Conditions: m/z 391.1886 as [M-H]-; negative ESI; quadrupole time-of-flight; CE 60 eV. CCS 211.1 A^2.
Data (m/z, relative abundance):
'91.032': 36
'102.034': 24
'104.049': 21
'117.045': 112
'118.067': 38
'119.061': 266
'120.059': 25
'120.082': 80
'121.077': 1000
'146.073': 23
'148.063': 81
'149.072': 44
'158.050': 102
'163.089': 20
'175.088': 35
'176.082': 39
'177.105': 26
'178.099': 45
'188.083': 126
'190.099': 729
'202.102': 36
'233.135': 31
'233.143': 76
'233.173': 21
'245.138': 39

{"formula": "C21H24N6O2", "name": "3-{4-[(3-phenyl-1,2,4-oxadiazol-5-yl)methyl]piperazine-1-carbonyl}-4,5,6,7-tetrahydro-2H-indazole", "smiles": "O=C(c1[nH]nc2c1CCCC2)N1CCN(Cc2nc(-c3ccccc3)no2)CC1"}
